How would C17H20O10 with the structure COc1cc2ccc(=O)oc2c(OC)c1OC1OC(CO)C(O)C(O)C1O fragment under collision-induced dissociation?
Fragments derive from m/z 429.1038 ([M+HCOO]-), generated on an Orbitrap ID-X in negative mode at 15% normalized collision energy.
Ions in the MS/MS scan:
major: 221.045. moderate: 44.998. minor: 207.051.
